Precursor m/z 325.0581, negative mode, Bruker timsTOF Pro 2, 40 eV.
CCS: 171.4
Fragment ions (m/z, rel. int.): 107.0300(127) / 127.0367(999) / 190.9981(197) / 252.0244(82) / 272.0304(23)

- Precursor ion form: [M-H]-
- So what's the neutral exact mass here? 326.0649
- What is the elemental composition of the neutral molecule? C13H12F2N4O2S
- Fragmentation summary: 190.9981 C7H5F2O2S-; 127.0367 C7H5F2-; 107.0300 C7H4F-
- Structure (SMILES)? c1(NS(=O)(=O)c2cc(F)c(C)cc2F)ccn(CCC#N)n1
